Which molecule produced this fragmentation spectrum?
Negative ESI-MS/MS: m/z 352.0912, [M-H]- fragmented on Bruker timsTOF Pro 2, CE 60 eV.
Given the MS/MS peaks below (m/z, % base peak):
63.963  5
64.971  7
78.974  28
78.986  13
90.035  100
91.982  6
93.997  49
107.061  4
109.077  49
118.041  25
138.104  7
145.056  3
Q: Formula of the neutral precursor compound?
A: C14H19N5O2S2
Q: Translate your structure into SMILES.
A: CS(=O)(=O)NCC1CCCN(c2nnc(-c3ccccn3)s2)C1
